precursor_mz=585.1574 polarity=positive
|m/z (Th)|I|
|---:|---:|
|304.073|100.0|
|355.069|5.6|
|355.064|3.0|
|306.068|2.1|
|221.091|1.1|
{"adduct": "[2M+Na]+", "formula": "C12H15N3O3S", "rdbe": "7", "smiles": "CC(=O)Nc1ccc(S(=O)(=O)NC(C)CC#N)cc1", "name": "N-{4-[(1-cyanopropan-2-yl)sulfamoyl]phenyl}acetamide", "instrument": "Bruker timsTOF Pro 2", "collision_energy": "20 eV", "ccs": "221.8"}
